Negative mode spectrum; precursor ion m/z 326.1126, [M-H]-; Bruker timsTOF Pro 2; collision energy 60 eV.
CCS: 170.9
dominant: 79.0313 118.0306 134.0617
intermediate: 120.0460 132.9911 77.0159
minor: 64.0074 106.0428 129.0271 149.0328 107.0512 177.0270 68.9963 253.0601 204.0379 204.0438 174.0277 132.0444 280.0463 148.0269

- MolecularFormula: C15H16F3N3O2
- Structure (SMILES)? COc1cccc(CN(C)C(=O)c2[nH]nc(C(F)(F)F)c2C)c1
